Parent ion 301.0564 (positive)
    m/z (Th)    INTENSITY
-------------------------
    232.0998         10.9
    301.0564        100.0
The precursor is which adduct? [M+H]+
What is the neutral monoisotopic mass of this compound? 300.0488
What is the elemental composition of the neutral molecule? C16H13ClN2S
Connectivity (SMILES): Cc1ccccc1C1=NCC(=S)Nc2ccc(Cl)cc21
MS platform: Orbitrap ID-X
Energy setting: 20% (normalized)
